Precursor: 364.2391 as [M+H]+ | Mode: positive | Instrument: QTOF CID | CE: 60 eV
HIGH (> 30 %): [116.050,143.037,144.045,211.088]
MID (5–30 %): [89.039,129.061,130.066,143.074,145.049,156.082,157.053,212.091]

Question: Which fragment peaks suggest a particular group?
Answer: 130.066 = indolylmethyl (quinolinium)
Question: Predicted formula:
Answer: C23H29N3O
Question: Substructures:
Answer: amide; nitrile; benzene ring; indole
Question: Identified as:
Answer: 1-(3-cyanopropyl)-N-(cyclohexylmethyl)-N-cyclopropyl-1H-indole-3-carboxamide
Question: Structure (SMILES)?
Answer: N#CCCCn1cc(C(=O)N(CC2CCCCC2)C2CC2)c2ccccc21
